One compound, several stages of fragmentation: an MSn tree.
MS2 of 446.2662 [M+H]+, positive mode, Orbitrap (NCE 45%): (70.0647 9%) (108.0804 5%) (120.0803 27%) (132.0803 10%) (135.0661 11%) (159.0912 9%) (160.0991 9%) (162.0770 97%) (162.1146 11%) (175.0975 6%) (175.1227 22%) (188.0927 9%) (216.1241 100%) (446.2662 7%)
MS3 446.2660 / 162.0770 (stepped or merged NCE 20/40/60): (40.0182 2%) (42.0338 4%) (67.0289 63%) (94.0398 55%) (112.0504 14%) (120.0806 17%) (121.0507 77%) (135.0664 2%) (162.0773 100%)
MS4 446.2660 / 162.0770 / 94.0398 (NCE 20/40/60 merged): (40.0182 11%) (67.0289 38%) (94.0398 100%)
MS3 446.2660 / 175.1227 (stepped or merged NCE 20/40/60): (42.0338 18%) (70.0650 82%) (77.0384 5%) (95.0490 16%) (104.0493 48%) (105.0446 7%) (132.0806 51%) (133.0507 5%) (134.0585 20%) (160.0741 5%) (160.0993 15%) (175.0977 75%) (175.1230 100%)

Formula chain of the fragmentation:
C25H32N7O+, minus C18H24N2O gives C7H8N5+
C25H32N7O+, minus C14H17N5O gives C11H15N2+
Formula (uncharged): C25H31N7O
Connectivity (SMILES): Cc1nnc2ccc(N3CCC(OCC#CCN4CCN(c5ccccc5)CC4)CC3)nn12
